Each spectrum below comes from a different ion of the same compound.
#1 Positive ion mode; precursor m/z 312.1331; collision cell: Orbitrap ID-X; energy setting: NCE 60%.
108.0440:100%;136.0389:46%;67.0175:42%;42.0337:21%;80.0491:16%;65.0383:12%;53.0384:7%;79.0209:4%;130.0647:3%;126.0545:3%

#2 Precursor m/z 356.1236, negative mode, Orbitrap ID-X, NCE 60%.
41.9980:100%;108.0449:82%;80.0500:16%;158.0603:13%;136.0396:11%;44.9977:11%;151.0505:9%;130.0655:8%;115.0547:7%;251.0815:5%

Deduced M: 311.1258 from 312.1331 as [M+H]+; 311.1254 from 356.1236 as [M+HCOO]-.
Q: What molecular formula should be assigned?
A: C17H17N3O3
Q: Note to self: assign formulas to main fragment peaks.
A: from the [M+HCOO]- precursor, 158.0603 C10H8NO-, 136.0396 C7H6NO2-, 108.0449 C6H6NO-, 80.0500 C5H6N-, 41.9980 CNO-
Q: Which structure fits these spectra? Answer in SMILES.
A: Cc1cc(C(=O)N2Cc3ccccc3CC2C(N)=O)cc(=O)[nH]1
